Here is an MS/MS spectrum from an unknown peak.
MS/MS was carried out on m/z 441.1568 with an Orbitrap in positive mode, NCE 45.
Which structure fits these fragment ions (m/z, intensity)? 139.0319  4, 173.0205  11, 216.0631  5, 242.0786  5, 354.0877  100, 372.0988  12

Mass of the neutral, [M+H]+ basis: 441.1568 - 1.0073 = 440.1495 Da
formula_candidates=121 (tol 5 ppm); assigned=C20H23F3N4O2S; error=+0.3 ppm; rdbe=10
Assigned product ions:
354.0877 C16H15F3N3OS+, loss of morpholine (C4H9NO)
242.0786 C12H11F3NO+, loss of C8H13N3OS
216.0631 C10H9F3NO+, loss of C10H15N3OS
173.0205 C8H4F3O+, loss of C12H20N4OS
139.0319 C6H7N2S+, loss of C14H17F3N2O2
Candidate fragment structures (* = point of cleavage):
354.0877 *Cc1csc(N2CCN(C(=O)c3cccc(C(F)(F)F)c3)CC2)n1
242.0786 *CCN(CC*)C(=O)c1cccc(C(F)(F)F)c1
173.0205 *C(=O)c1cccc(C(F)(F)F)c1
The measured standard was 4-[(2-{4-[3-(TRIFLUOROMETHYL)BENZOYL]PIPERAZIN-1-YL}-1,3-THIAZOL-4-YL)METHYL]MORPHOLINE (C20H23F3N4O2S), SMILES O=C(c1cccc(C(F)(F)F)c1)N1CCN(c2nc(CN3CCOCC3)cs2)CC1.
